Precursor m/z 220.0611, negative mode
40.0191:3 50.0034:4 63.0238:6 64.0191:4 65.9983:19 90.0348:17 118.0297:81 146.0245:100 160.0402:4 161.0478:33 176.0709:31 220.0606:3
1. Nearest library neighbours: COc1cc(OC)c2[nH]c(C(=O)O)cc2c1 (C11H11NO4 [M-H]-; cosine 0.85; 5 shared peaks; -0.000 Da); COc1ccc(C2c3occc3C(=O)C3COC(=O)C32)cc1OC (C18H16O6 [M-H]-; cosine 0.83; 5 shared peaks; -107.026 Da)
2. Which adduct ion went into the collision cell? [M-H]-
3. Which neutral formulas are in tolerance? C9H13F2NOS (-1.0 ppm), C6H12ClN5O2 (+1.9 ppm), C11H11NO4 (-2.0 ppm), C6H11F4NO3 (+3.9 ppm), C12H12FNS (+4.2 ppm)
4. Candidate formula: C11H11NO4
5. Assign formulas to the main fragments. 176.0709 C10H10NO2-; 161.0478 C9H7NO2-; 160.0402 C9H6NO2-; 146.0245 C8H4NO2-
6. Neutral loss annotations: CO2 (carbon dioxide) to 176.0709
7. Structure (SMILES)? COc1cc2cc(C(=O)O)[nH]c2cc1OC
8. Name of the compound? 5,6-dimethoxy-1H-indole-2-carboxylic acid
9. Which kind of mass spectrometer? Orbitrap ID-X, MSn scans merged into one pseudo-MS2
10. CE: NCE 20/30/40/60 merged
